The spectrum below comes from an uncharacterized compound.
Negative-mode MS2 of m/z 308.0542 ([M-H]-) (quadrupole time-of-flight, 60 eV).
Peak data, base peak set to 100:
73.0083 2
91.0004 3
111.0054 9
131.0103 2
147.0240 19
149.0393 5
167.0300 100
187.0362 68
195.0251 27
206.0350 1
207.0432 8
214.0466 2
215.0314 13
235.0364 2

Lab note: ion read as [M-H]-, so M = 308.0542 + 1.0073 = 309.0615 Da.
My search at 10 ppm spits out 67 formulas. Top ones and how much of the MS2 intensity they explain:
C15H10F3NO3 +0.6 ppm, 100%
C10H16FN3O3S2 -0.8 ppm, 100%
C10H11ClF3N5O +3.4 ppm, 100%
C8H7F4N7O2 +5.6 ppm, 100%
Coverage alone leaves C15H10F3NO3 and C8H7F4N7O2 tied. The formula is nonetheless C15H10F3NO3 (+0.6 ppm, RDBE 10).
Can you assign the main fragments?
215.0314 C13H5F2O-, loss of C2H4FNO2
195.0251 C13H4FO-, loss of C2H5F2NO2
187.0362 C12H5F2-, loss of C3H4FNO3
167.0300 C12H4F-, loss of C3H5F2NO3
111.0054 C6HF2-, loss of C9H8FNO3
Formula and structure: C15H10F3NO3; O=C(O)CNC(=O)c1ccc(-c2cc(F)c(F)c(F)c2)cc1
